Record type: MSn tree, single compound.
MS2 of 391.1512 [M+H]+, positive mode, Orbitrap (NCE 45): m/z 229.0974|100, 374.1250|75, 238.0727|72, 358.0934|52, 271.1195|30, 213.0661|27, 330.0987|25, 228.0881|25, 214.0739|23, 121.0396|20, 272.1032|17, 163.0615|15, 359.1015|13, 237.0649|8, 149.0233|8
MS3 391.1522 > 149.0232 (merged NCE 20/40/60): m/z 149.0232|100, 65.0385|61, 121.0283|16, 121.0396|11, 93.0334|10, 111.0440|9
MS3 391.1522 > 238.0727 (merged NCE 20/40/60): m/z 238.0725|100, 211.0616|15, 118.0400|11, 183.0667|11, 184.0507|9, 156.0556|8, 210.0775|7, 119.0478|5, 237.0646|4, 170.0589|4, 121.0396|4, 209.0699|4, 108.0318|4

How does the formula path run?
C20H19N6O3+ -(C8H11NO2)-> C12H8N5O+
Formula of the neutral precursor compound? C20H18N6O3
What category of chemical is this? Diazines / Pyrimidines and pyrimidine derivatives
Propose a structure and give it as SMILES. COc1ccc(-c2cc3nccn3c(Nc3ncccc3C(N)=O)n2)cc1OC
Q: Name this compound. BAY 61-3606
